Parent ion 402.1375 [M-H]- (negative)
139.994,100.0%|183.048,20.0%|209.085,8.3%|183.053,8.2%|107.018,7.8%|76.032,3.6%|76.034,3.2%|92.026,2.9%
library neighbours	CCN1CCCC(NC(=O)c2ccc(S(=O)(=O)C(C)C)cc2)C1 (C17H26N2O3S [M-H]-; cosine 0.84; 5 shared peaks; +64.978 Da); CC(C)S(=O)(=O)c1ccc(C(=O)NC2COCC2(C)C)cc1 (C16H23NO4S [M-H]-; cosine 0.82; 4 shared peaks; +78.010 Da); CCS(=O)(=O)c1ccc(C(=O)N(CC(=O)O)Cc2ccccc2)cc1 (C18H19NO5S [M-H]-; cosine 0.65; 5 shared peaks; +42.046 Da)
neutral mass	403.1453
candidate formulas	C21H25NO5S (-1.4 ppm), C19H19F2N5O3 (-2.0 ppm), C25H17N5O (+3.6 ppm); 127 CHNOPSFCl formulas within 10 ppm
formula	C21H25NO5S
fragments	183.048 C9H11O2S-; 139.994 C6H4O2S-; 107.018 C3H7O2S-; 76.032 C6H4-
groups	carboxylic acid, amide, sulfone, benzene ring
name	3-{N-benzyl-1-[4-(propane-2-sulfonyl)phenyl]formamido}-2-methylpropanoic acid
smiles	CC(CN(Cc1ccccc1)C(=O)c1ccc(S(=O)(=O)C(C)C)cc1)C(=O)O
instrument	Bruker timsTOF Pro 2
collision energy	60 eV
ccs	204.6
